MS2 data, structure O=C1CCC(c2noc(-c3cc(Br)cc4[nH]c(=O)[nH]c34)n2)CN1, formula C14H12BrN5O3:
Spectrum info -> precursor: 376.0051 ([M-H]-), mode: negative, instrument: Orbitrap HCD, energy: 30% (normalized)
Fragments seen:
mz <- c(225.0408, 251.9405, 277.9436, 289.9926, 296.0780, 315.9717, 332.9984, 376.0044)
intensity <- c(9, 14, 100, 10, 19, 9, 16, 31)
